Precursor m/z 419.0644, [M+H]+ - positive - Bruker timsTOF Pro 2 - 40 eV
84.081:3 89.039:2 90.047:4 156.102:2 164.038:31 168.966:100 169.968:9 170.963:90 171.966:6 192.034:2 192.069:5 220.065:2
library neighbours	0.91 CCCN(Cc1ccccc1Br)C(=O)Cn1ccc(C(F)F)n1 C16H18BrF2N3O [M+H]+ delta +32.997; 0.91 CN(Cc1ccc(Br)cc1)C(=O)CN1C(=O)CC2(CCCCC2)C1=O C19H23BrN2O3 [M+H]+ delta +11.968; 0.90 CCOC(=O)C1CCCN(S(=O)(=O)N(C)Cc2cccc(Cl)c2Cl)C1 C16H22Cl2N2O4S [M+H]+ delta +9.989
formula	C16H23BrN2O4S
fragments	192.069 C7H14NO3S+, 168.966 C7H6Br+, 164.038 C5H10NO3S+, 90.047 C7H6+
groups	ester; sulfonamide; benzene ring; piperidine; aryl bromide
smiles	CCOC(=O)C1CCCN(S(=O)(=O)N(C)Cc2ccccc2Br)C1
name	ethyl 1-{[(2-bromophenyl)methyl](methyl)sulfamoyl}piperidine-3-carboxylate
